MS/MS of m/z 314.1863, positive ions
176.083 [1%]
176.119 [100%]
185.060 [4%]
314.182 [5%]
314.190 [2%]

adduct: [M+H]+
formula: C18H23N3O2
smiles: COc1ccc(C2CCCN2c2nc(C)cc(C)n2)c(OC)c1
instrument: Orbitrap ID-X
collision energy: 15% (normalized)
